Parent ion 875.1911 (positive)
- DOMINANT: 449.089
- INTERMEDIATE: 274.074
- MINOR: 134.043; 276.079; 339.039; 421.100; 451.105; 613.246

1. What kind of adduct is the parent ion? [2M+Na]+
2. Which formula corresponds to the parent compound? C20H18N4O5S
3. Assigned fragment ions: 449.089 C20H18N4NaO5S+
4. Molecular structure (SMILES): Cc1noc(NS(=O)(=O)c2ccc(NC(=O)COc3ccccc3C#N)cc2)c1C
5. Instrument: Bruker timsTOF Pro 2
6. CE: 20/40/60 eV combined
7. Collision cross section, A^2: 277.1
